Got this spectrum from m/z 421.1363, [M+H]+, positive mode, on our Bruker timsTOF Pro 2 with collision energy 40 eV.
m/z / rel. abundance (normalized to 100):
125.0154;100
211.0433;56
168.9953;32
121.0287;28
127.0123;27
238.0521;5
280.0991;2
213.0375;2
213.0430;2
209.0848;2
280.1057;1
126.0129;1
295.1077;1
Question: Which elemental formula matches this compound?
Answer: C21H25ClN2O3S
Question: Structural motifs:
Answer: amide, tertiary amine, benzene ring, piperazine, aryl chloride
Question: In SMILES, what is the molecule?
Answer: CC(C)S(=O)(=O)c1ccc(C(=O)N2CCN(Cc3cccc(Cl)c3)CC2)cc1
Question: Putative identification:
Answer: 1-[(3-chlorophenyl)methyl]-4-[4-(propane-2-sulfonyl)benzoyl]piperazine
